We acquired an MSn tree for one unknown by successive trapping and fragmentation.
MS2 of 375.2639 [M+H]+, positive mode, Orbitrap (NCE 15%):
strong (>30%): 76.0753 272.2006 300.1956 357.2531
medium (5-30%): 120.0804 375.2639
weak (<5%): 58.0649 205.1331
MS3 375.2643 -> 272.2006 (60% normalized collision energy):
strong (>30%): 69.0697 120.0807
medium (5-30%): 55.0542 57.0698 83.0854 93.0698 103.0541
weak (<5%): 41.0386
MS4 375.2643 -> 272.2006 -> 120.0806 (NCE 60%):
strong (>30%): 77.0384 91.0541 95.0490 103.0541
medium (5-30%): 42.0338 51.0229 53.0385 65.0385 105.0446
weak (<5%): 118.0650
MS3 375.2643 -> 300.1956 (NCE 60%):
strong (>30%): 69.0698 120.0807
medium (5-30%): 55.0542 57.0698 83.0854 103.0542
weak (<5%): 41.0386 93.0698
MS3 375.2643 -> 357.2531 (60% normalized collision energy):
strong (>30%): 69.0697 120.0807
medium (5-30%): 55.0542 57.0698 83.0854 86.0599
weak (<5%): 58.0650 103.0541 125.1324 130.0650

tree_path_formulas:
C22H35N2O3+ -(C4H9NO2)-> C18H26NO+ -(C10H16O)-> C8H10N+
C22H35N2O3+ -(C3H9NO)-> C19H26NO2+
C22H35N2O3+ -(H2O)-> C22H33N2O2+
Which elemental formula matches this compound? C22H34N2O3
What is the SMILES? CC(CO)NC(=O)C(Cc1ccccc1)NC(=O)C1CCC(C(C)C)CC1
